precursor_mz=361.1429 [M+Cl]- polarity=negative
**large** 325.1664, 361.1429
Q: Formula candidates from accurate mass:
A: C15H26ClF3N2 (-0.5 ppm), C17H26O6 (+1.7 ppm), C15H28F2O3S (+2.4 ppm), C18H22N4O2 (-2.4 ppm), C11H27N4O5P (+4.9 ppm); 17 CHNOPSFCl formulas within 5 ppm
Q: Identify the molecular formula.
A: C18H22N4O2
Q: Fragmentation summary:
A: 325.1664 C18H21N4O2-
Q: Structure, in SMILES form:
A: O=C(NC1CC(Cn2cccn2)CC1O)c1ccnc2c1CCC2
Q: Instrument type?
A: Orbitrap ID-X
Q: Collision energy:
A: NCE 15%
